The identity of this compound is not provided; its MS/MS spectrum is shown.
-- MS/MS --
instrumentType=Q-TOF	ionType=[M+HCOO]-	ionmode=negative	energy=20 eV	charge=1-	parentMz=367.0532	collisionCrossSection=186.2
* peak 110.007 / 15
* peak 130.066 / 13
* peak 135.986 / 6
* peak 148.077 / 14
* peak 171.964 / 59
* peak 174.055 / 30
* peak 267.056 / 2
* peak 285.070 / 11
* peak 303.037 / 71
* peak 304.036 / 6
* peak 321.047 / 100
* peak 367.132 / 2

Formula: C15H15ClN2O2S
Groups: alcohol, urea, benzene ring, thiophene, aryl chloride
Smiles: O=C(NCc1ccc(Cl)s1)NC1c2ccccc2CC1O
